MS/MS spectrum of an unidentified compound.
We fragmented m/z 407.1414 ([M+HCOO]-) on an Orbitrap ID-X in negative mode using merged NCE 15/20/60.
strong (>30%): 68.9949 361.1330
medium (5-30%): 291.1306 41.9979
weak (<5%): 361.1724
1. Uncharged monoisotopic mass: 362.1429
2. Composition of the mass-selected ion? C15H21F6N2O4-
3. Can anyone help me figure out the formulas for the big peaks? 291.1306 C11H17F6N2-; 41.9979 CNO-
4. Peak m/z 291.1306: C11H17F6N2-
5. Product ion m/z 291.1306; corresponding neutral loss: C4H4O4
6. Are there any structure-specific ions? 41.9979 = cyanate
7. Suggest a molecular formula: C14H20F6N2O2
8. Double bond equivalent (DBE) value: 3
9. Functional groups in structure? amide, trifluoromethyl
10. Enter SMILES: CC1(C)CC(NC(=O)C(F)(F)F)CC(C)(CNC(=O)C(F)(F)F)C1
